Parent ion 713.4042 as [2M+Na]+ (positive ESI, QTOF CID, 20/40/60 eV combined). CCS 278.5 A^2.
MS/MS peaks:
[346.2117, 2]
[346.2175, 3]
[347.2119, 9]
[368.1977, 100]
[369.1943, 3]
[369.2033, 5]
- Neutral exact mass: 345.2086
- What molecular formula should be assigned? C16H31N3O3S
- Which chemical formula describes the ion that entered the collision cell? C32H62N6NaO6S2+
